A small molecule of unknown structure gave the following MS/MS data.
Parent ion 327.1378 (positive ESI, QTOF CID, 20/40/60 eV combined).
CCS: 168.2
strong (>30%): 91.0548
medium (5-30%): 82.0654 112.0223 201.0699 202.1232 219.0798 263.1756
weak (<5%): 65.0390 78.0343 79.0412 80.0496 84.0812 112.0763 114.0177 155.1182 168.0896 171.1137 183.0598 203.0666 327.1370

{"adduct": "[M+H]+", "formula": "C15H22N2O4S", "rdbe": "6", "groups": "amide, alcohol, sulfonamide, benzene ring, piperidine", "smiles": "O=C(NCCO)C1CCN(S(=O)(=O)Cc2ccccc2)CC1"}
